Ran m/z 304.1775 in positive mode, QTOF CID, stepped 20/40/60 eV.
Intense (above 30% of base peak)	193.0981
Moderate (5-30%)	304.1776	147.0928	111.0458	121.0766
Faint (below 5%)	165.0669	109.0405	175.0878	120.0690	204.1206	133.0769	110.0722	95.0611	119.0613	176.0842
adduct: [M+H]+
formula: C15H21N5O2
smiles: CN(C(=O)C1CCCOC1c1nccn1C)c1ccn(C)n1
